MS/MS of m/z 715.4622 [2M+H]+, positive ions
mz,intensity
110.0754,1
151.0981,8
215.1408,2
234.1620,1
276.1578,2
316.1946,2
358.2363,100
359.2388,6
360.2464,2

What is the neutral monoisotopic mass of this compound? 357.2277. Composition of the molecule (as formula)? C18H27N7O. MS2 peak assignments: 358.2363 C18H28N7O+; 151.0981 C7H11N4+. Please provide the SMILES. c1c(NC(=O)C2Cn3c(C)nnc3CN2C)c(C2CCCCC2)nn1C. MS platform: Bruker timsTOF Pro 2. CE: 60 eV. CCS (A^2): 266.5.
